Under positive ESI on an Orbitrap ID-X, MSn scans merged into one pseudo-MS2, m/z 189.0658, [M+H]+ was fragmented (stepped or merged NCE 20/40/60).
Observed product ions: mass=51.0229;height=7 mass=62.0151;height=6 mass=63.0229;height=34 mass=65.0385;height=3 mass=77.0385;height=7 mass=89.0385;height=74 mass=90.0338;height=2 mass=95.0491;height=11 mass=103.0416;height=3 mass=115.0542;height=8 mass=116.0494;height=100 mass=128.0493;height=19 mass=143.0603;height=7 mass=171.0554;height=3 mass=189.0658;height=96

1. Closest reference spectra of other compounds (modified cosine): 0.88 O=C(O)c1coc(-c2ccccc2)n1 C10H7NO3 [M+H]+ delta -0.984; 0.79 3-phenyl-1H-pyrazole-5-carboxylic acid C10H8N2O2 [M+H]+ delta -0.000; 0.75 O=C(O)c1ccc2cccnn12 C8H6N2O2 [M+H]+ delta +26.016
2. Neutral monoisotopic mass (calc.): 188.0586
3. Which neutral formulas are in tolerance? C10H8N2O2 (-0.3 ppm), C7H12ClF3 (+3.0 ppm), C5H9ClN6 (+4.3 ppm)
4. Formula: C10H8N2O2
5. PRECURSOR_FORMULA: C10H9N2O2+
6. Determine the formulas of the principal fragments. 171.0554 C10H7N2O+, 143.0603 C9H7N2+, 128.0493 C9H6N+, 77.0385 C6H5+
7. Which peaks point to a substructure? 77.0385 = phenyl
8. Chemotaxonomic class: Azoles
9. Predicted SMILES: O=C(O)c1cnc(-c2ccccc2)[nH]1
